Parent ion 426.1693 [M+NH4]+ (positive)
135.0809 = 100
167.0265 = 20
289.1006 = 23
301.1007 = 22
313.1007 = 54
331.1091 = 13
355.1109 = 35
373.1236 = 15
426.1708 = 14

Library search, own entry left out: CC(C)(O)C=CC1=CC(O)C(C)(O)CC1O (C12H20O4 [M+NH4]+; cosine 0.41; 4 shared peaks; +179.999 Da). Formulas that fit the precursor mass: C22H21ClN4O2 (+0.4 ppm), C27H20O4 (-1.7 ppm), C21H25ClO6 (+3.7 ppm), C12H28Cl2FN6O2P (-4.3 ppm), C18H29ClO6S (-4.6 ppm); 96 CHNOPSFCl formulas within 5 ppm. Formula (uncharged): C21H25ClO6. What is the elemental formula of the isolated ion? C21H29ClNO6+. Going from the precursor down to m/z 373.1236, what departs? H7NO2. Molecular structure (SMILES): CCOc1ccc(Cc2cc(C3OC(CO)C(O)C(O)C3O)ccc2Cl)cc1. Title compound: Dapagliflozin. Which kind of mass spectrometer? Orbitrap ID-X. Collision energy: 15% (normalized).
